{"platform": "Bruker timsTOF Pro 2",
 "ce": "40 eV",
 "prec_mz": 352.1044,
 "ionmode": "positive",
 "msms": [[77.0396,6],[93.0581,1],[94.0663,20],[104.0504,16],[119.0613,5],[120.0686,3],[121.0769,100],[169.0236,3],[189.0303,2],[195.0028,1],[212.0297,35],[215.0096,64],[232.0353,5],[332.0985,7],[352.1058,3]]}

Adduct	[M+H]+
Neutral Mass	351.0965
Formula	C15H15F2N5OS
Neutral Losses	FH (hydrogen fluoride) to 332.0985
Groups	amide; thiophene; imidazole; pyrazole
Smiles	Cn1nc(C(F)F)c2cc(C(=O)NC3CCc4[nH]cnc4C3)sc21
